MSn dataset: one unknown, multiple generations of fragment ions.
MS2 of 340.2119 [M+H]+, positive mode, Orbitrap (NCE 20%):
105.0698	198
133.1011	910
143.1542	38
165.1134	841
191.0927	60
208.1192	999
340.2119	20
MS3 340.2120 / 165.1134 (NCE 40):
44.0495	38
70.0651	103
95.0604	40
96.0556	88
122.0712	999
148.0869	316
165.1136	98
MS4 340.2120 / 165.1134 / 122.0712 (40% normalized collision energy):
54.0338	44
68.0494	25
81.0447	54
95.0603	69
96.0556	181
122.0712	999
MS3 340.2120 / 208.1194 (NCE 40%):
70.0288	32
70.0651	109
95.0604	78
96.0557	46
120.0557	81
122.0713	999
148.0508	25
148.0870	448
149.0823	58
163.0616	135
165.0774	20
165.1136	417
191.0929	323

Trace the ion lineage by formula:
C19H26N5O+, minus C11H13NO gives C8H13N4+, minus C2H5N gives C6H8N3+
C19H26N5O+, minus C10H12 gives C9H14N5O+
FORMULA: C19H25N5O
SMILES: CCC(NC(=O)N1CCN(c2cccnn2)CC1)c1ccc(C)cc1
